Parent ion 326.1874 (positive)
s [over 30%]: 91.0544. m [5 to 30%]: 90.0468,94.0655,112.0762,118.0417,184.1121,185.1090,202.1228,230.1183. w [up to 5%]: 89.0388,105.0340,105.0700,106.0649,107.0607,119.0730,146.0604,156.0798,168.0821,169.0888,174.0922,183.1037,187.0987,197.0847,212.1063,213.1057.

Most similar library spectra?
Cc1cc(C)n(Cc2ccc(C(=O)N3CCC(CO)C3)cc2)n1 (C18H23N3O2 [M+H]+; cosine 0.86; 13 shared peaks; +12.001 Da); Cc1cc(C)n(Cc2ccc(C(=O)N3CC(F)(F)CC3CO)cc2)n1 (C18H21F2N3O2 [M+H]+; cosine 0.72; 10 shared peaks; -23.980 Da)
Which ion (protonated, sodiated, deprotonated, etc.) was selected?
[M+H]+
Calc. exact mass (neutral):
325.1790
Candidate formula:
C19H23N3O2
Assigned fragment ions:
202.1228 C13H16NO+, 112.0762 C6H10NO+, 91.0544 C7H7+
In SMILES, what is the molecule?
Cc1cc(C)n(Cc2ccc(C(=O)N3CC(O)C4(CC4)C3)cc2)n1
Which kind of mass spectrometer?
Bruker timsTOF Pro 2
Energy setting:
40 eV
Collision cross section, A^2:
189.5
